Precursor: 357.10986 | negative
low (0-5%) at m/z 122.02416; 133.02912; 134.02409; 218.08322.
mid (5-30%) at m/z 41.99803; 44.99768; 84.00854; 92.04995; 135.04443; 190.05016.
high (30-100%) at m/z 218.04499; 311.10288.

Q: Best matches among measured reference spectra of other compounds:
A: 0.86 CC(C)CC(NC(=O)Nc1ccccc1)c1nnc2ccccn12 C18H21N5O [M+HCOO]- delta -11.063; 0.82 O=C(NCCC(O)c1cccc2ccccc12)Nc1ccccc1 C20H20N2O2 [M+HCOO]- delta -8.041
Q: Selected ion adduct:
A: [M+HCOO]-
Q: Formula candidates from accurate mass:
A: C10H16N8O2S (-0.1 ppm), C17H16N2O4 (+2.1 ppm), C15H18F2N2OS (+2.8 ppm), C16H21ClO4 (-3.8 ppm); 23 CHNOPSFCl formulas within 5 ppm
Q: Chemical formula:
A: C17H16N2O4
Q: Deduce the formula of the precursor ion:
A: C18H17N2O6-
Q: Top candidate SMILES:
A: O=C(NCC(O)c1ccc(-c2ccco2)o1)Nc1ccccc1
Q: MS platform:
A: Orbitrap ID-X
Q: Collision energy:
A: NCE 15/20/60 merged
